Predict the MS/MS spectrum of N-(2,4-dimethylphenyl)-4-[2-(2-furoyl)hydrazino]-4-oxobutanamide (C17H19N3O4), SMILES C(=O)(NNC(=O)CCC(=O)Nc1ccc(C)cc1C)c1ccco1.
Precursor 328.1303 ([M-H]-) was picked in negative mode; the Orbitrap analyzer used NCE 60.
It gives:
41.0029 [26] 41.9982 [280] 57.0091 [416] 67.0187 [57] 98.0247 [1000] 120.0819 [197] 125.0357 [767] 156.0820 [266] 174.0928 [460] 184.0776 [25] 202.0880 [86]
